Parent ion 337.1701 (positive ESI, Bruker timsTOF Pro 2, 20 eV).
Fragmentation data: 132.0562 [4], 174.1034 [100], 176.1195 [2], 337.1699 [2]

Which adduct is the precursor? [M+H]+
Elemental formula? C16H24N4O2S
Top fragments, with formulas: 174.1034 C10H12N3+, 132.0562 C7H6N3+
Single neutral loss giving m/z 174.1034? C6H13NO2S
Which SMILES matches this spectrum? c1c(CN2CCC(C)S(=O)(=O)CC2)cnc2c1cnn2C(C)C
